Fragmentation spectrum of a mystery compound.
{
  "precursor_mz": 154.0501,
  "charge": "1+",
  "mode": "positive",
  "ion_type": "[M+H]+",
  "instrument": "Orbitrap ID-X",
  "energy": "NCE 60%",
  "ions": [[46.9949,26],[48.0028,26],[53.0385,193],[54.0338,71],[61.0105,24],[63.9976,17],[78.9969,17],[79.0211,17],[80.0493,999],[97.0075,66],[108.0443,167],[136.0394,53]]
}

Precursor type [M+H]+; M(neutral) = 154.0501 - 1.0073 = 153.0428 Da.
Mass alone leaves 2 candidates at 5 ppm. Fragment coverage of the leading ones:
C7H7NO3 +1.5 ppm, 88%
C5H9F2NS +2.9 ppm, 20%
The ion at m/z 108.0443 discriminates the candidates: C7H7NO3 gives C6H6NO+, while C5H9F2NS offers no subformula.
The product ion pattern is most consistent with C7H7NO3 (mass error +1.5 ppm, RDBE 5).
Sub-formulas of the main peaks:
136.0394 C7H6NO2+, loss of water (H2O)
108.0443 C6H6NO+, loss of formic acid (or H2O + CO) (CH2O2)
80.0493 C5H6N+, loss of C2H2O3
Proposed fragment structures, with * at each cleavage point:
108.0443 *c1cccc(O)c1N
Which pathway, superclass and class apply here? Amino acids and Peptides > Small peptides > Aminoacids
Detected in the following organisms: Homo sapiens, Streptomyces chartreusis, Streptomyces antibioticus
Identified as 2-Amino-3-hydroxybenzoic acid (C7H7NO3); SMILES: Nc1c(O)cccc1C(=O)O
